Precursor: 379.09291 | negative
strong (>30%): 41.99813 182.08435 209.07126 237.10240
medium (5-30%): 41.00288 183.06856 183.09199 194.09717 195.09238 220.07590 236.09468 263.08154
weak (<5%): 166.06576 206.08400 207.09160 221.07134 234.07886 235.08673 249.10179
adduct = [M-H]-
candidate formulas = C10H22FN2O10P (+1.5 ppm), C20H16N2O6 (-1.7 ppm), C13H27ClFO5PS (+3.3 ppm), C19H19F2O4P (+3.4 ppm); 82 CHNOPSFCl formulas within 5 ppm
formula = C20H16N2O6
fragments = 237.10240 C15H13N2O-, 220.07590 C15H10NO-, 209.07126 C13H9N2O-, 182.08435 C12H10N2-, 41.99813 CNO-
diagnostic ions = 41.99813 = cyanate
class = Biphenyls and derivatives
smiles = O=C(O)C=CC(=O)Nc1ccc(-c2ccc(NC(=O)C=CC(=O)O)cc2)cc1
instrument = Orbitrap ID-X
collision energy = NCE 60%
